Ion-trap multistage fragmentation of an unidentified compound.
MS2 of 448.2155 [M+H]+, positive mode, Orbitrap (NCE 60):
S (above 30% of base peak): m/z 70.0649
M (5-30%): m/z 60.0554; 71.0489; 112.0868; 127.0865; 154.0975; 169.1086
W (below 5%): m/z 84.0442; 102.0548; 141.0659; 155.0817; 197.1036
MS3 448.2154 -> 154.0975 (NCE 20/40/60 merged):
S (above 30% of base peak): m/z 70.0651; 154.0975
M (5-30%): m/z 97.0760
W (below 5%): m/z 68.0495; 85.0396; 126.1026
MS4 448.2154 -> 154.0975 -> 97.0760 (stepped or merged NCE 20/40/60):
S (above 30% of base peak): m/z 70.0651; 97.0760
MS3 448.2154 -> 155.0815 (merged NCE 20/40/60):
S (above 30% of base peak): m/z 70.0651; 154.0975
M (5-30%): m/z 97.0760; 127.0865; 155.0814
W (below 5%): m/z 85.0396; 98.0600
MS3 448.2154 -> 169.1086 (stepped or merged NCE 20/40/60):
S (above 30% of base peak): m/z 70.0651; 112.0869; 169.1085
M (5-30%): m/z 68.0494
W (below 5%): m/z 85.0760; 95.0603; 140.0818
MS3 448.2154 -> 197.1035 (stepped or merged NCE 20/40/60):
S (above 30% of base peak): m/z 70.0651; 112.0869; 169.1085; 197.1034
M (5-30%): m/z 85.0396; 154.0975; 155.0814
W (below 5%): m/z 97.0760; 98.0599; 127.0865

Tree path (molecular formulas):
C16H30N7O8+ -(C9H18N4O7)-> C7H12N3O+ -(C2H3NO)-> C5H9N2+
C16H30N7O8+ -(C9H19N5O6)-> C7H11N2O2+
C16H30N7O8+ -(C9H17N3O7)-> C7H13N4O+
C16H30N7O8+ -(C8H17N3O6)-> C8H13N4O2+
Formula: C16H29N7O8
Smiles: C(N)(N)=NCCCC(N)C(=O)NCC(=O)NC(CCC(=O)O)C(=O)NC(CO)C(=O)O
Name: Arg-gly-glu-ser
